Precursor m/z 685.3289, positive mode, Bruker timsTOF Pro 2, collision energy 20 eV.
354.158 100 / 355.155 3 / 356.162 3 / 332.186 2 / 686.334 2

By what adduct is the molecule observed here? [2M+Na]+
What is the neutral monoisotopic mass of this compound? 331.1696
Formula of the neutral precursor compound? C18H22FN3O2
